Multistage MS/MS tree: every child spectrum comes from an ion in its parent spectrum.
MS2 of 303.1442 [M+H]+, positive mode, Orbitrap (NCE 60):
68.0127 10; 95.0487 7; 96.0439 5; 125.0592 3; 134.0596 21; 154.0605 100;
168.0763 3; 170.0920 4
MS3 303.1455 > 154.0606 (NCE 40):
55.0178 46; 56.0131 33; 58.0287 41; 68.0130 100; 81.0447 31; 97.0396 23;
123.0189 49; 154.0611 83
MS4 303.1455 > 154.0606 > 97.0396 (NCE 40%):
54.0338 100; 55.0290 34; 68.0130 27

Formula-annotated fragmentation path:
C15H19N4O3+ -(C9H11NO)-> C6H8N3O2+ -(C2H3NO)-> C4H5N2O+
{"formula": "C15H18N4O3", "smiles": "c1(=O)cc(N(CC)N=Cc2ccc(OC)cc2)[nH]c(=O)n1C"}
